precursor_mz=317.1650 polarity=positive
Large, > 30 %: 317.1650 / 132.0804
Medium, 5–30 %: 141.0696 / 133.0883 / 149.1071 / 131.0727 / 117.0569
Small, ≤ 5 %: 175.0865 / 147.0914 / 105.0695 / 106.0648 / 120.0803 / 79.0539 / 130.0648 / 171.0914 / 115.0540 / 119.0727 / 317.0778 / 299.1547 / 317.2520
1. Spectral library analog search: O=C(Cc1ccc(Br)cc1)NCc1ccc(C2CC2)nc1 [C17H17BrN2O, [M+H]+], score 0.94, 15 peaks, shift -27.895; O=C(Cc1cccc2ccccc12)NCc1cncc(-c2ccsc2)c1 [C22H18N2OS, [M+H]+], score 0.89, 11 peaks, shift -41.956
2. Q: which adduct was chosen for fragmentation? [M+H]+
3. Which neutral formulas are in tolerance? C13H22ClFN6 (-0.4 ppm), C21H20N2O (+0.5 ppm), C12H26ClFN2O4 (+3.8 ppm); 16 CHNOPSFCl formulas within 5 ppm
4. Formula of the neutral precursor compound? C21H20N2O
5. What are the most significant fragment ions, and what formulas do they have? 149.1071 C9H13N2+; 141.0696 C11H9+; 133.0883 C9H11N+; 132.0804 C9H10N+; 131.0727 C9H9N+
6. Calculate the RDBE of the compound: 13
7. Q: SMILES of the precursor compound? O=C(Cc1cccc2ccccc12)NCc1ccc(C2CC2)nc1
8. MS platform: Orbitrap ID-X
9. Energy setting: merged NCE 20/45/60
